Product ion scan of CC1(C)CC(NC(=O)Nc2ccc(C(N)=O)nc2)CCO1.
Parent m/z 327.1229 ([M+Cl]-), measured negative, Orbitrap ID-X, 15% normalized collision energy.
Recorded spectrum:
136.0512 10
291.1455 100
327.1222 28
